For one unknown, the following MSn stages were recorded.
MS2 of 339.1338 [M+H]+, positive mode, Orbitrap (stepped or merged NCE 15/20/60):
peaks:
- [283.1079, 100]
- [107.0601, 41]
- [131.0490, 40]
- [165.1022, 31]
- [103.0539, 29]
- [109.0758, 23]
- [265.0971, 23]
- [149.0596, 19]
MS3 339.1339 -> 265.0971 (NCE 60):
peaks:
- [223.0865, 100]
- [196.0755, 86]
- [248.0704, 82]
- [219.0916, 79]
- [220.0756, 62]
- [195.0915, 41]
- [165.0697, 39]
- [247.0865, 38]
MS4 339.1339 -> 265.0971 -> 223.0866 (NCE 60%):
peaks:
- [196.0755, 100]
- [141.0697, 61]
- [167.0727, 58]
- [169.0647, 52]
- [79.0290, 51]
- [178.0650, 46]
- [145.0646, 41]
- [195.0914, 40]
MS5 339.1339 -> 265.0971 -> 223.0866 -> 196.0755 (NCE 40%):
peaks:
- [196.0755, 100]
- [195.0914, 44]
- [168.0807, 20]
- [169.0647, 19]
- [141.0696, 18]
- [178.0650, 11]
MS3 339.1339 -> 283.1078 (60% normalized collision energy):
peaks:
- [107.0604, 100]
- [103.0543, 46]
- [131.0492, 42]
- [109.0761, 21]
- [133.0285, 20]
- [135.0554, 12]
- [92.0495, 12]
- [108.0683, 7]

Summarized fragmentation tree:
C19H19N2O4+ -(C3H6O2)-> C16H13N2O2+ -(C2H2O)-> C14H11N2O+ -(CHN)-> C13H10NO+
C19H19N2O4+ -(C3H4O)-> C16H15N2O3+
What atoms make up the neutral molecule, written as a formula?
C19H18N2O4
Annotated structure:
CCC(=O)Nc1ccc(NC(=O)CC2OC(=O)c3ccccc32)cc1
